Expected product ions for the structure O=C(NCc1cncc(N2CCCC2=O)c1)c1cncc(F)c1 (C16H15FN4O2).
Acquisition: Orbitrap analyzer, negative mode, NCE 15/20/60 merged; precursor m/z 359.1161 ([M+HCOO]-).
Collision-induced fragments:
41.9980 3
44.9977 6
76.0186 2
96.0249 45
143.0609 13
161.0711 6
216.0770 6
313.1107 100
